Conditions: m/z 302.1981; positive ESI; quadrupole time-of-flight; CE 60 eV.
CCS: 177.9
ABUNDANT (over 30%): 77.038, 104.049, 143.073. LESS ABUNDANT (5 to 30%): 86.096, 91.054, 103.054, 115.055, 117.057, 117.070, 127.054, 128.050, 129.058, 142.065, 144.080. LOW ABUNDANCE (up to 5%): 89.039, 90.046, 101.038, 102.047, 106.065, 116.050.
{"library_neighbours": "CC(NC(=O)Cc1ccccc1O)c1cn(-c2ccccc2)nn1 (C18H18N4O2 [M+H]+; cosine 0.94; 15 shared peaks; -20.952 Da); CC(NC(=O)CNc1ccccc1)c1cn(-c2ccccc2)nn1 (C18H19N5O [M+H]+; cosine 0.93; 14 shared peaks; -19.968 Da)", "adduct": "[M+H]+", "candidate_formulas": "C16H23N5O (+1.9 ppm), C16H31NS2 (+3.4 ppm), C10H25F2N5O3 (-5.7 ppm), C13H27N5OS (-9.3 ppm); 10 CHNOPSFCl formulas within 10 ppm", "formula": "C16H23N5O", "fragments": "86.096 C5H12N+; 77.038 C6H5+", "smiles": "CC(NC(=O)CN(C)C(C)C)c1cn(-c2ccccc2)nn1"}
